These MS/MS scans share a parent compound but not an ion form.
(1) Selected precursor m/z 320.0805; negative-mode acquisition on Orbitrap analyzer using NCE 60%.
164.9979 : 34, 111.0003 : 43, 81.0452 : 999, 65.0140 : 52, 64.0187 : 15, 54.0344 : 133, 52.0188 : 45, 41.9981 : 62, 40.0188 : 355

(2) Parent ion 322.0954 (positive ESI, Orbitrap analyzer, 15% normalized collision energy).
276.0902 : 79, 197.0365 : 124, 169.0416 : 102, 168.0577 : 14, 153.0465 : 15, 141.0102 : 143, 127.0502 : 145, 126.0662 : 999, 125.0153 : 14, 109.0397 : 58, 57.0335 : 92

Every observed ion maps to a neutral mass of 321.0878 from 320.0805 as [M-H]-, 321.0881 from 322.0954 as [M+H]+.
{"formula": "C15H16ClN3O3", "fragments": "from the [M-H]- precursor, 81.0452 C4H5N2-, 65.0140 C3HN2-, 54.0344 C3H4N-, 52.0188 C3H2N-, 41.9981 CNO-", "smiles": "CCC(NC(=O)c1cc(C)[nH]n1)(C(=O)O)c1ccc(Cl)cc1"}
